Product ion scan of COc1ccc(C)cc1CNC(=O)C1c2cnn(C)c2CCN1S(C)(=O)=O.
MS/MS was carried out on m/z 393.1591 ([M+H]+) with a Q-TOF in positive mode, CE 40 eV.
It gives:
high [above 30% of base peak]: 105.0702 [C8H9+] / 135.0810 [C9H11O+] / 214.0651
mid [5-30%]: 79.0544 [C6H7+] / 107.0858 [C8H11+] / 150.0920 [C9H12NO+]
low [below 5%]: 77.0390 [C6H5+] / 103.0547 [C8H7+] / 109.0764 [C6H9N2+] / 216.0649
